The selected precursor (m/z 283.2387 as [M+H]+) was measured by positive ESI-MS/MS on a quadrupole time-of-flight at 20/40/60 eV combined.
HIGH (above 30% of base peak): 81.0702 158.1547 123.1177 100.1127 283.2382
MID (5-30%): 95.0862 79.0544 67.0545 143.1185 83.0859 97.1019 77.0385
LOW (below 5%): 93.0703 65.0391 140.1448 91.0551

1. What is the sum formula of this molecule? C16H30N2O2
2. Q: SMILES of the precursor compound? C1CC(CNC(=O)NC2CCCCC2)(C(C)CCO)C1
